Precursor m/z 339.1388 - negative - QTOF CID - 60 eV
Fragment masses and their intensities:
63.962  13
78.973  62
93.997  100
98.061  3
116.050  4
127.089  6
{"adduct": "[M-H]-", "formula": "C16H24N2O4S", "smiles": "COCc1ccccc1CNC(=O)C1CCN(S(C)(=O)=O)CC1"}
